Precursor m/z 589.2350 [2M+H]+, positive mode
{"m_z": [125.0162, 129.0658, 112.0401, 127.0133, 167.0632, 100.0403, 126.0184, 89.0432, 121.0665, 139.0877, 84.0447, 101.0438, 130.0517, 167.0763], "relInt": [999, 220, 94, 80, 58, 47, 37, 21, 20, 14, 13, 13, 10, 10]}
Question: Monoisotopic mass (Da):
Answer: 294.1135
Question: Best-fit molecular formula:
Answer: C15H19ClN2O2
Question: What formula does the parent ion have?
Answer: C30H39Cl2N4O4+
Question: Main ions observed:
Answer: 129.0658 C5H9N2O2+, 125.0162 C7H6Cl+, 112.0401 C5H6NO2+
Question: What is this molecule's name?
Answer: N-[1-(2-chlorophenyl)-2-methylpropyl]-5-oxopyrrolidine-3-carboxamide
Question: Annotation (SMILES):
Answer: C(NC(=O)C1CNC(=O)C1)(c1ccccc1Cl)C(C)C
Question: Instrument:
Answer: Bruker timsTOF Pro 2
Question: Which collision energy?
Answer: 60 eV
Question: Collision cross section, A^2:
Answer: 234.2
